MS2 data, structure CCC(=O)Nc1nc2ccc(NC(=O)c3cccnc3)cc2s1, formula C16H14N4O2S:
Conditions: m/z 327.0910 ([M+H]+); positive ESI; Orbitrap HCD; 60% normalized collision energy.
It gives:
78.034 16
80.049 27
106.029 68
165.035 20
167.027 25
229.043 19
254.038 29
271.065 100
